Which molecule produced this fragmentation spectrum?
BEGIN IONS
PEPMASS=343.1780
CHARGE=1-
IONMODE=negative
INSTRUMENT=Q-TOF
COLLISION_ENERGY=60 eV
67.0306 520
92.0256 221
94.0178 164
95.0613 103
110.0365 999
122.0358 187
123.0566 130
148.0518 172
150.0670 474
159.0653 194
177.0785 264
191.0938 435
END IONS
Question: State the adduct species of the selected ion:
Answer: [M-H]-
Question: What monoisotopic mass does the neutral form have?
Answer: 344.1848
Question: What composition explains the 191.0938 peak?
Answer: C9H11N4O-
Question: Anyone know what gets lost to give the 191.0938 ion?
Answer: C9H12O2
Question: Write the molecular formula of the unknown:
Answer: C18H24N4O3
Question: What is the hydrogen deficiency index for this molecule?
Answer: 9
Question: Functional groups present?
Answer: amide, alcohol, tertiary amine, benzene ring, morpholine, imidazole
Question: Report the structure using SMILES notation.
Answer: CC1COCC(CO)(CNC(=O)c2ncc[nH]2)N1Cc1ccccc1
